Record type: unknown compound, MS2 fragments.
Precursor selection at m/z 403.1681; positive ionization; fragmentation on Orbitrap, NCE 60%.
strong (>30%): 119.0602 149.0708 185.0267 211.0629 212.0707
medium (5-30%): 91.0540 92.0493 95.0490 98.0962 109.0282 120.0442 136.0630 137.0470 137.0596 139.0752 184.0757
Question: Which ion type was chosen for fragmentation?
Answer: [M+H]+
Question: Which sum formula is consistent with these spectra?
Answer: C21H26N2O4S
Question: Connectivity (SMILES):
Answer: c1cc(S(=O)(=O)Nc2ccccc2C(=O)NC2CCCCC2)ccc1OCC
